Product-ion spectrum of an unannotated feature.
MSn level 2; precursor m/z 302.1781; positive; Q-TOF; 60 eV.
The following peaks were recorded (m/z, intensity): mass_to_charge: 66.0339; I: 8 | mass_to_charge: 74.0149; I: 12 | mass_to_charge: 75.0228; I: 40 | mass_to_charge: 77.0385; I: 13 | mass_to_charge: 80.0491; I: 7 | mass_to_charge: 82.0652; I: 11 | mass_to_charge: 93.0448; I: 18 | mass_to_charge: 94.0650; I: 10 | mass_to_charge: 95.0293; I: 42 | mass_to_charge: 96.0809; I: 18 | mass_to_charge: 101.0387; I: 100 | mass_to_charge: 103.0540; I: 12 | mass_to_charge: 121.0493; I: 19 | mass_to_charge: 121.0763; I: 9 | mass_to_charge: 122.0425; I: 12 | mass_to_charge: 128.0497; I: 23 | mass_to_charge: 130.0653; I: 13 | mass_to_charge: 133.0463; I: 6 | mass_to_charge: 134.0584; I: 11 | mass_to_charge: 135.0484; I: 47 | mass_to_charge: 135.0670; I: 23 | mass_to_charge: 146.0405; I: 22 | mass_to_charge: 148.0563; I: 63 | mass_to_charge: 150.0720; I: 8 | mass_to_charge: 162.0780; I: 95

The [M+H]+ assignment implies a neutral mass of 302.1781 - 1.0073 = 301.1708 Da.
Entry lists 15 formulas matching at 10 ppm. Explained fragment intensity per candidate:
C16H20FN5 +1.8 ppm, 95%
C13H21F2N5O -2.0 ppm, 48%
C11H23N7OS +7.8 ppm, 43%
C13H24FN5S -9.4 ppm, 50%
The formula C16H20FN5 best accounts for the observed fragments, at +1.8 ppm and RDBE 9.
Identify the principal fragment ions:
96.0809 C6H10N+, loss of C10H11FN4
95.0293 C6H4F+, loss of C10H17N5
82.0652 C5H8N+, loss of C11H13FN4
77.0385 C6H5+, loss of C10H16FN5; phenyl
75.0228 C6H3+, loss of C10H18FN5
Product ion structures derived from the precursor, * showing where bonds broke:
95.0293 *c1ccc(F)cc1
82.0652 *C1CN(C)CC1*
77.0385 *c1ccc(*)cc1
75.0228 *c1ccc(*)cc1
The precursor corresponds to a C16H20FN5 species with structure CN1CC2CN(Cc3cn(-c4ccc(F)cc4)nn3)CC2C1.
